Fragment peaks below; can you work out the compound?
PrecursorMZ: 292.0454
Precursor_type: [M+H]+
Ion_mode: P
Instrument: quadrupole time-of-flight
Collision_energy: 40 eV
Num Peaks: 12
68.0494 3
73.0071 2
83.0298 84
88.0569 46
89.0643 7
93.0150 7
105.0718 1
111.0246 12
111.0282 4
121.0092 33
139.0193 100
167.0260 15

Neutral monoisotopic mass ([M+H]+): 292.0454 - 1.0073 = 291.0381 Da
formula_candidates=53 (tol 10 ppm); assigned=C11H11F2NO4S; error=+1.5 ppm; rdbe=6
Fragment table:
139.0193 C7H4FO2+, loss of C4H8FNO2S
111.0246 C6H4FO+, loss of C5H8FNO3S
89.0643 C4H8FN+, loss of C7H4FO4S
88.0569 C4H7FN+, loss of C7H5FO4S
Structural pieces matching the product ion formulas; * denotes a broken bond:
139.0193 *c1ccc(C(=O)O)c(F)c1
89.0643 *N1CCC(F)C1
88.0569 *N1CCC(F)C1
Annotated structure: 2-fluoro-4-{[(3R)-3-fluoropyrrolidin-1-yl]sulfonyl}benzoic acid (C11H11F2NO4S), O=C(O)c1ccc(S(=O)(=O)N2CCC(F)C2)cc1F
